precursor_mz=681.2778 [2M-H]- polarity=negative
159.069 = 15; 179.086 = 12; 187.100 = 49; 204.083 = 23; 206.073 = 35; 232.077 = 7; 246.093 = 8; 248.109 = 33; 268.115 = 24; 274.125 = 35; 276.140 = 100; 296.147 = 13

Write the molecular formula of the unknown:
C20H20FNO3
SMILES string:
C1CCC1N(Cc1ccccc1F)C(=O)c1cccc(CC(=O)O)c1
Which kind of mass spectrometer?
Bruker timsTOF Pro 2
Energy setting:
60 eV
CCS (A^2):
252.4
